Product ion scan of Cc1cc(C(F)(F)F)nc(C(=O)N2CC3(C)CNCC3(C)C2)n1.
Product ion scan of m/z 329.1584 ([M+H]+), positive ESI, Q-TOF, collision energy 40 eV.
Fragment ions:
above 30% of base peak: 96.0816 [C6H10N+] / 163.0489 [C6H6F3N2+] / 191.0438 [C7H6F3N2O+] / 282.1222 [C14H15F3N3+] / 311.1488 [C15H18F3N4+]. 5-30%: 108.0818 / 110.0971 [C7H12N+] / 139.1240 [C8H15N2+] / 161.0330 [C6H4F3N2+] / 204.0753 [C8H9F3N3+] / 268.1068 [C13H13F3N3+] / 270.1215 [C13H15F3N3+].
Ion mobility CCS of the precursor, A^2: 169.1
